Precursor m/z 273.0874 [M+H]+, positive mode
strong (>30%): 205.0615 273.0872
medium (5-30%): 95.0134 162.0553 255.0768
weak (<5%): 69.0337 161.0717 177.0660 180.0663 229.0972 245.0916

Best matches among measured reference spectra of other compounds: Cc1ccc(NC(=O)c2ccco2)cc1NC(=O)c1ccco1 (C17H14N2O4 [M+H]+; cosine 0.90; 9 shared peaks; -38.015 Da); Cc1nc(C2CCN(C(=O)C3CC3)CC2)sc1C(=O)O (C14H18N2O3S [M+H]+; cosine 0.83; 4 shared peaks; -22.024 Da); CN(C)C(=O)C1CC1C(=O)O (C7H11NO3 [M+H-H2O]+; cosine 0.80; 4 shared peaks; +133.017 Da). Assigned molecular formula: C14H12N2O4. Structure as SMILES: O=C1OCCN1c1cccc(NC(=O)c2ccco2)c1. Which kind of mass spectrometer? Bruker timsTOF Pro 2. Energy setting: 20 eV. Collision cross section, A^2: 156.7.
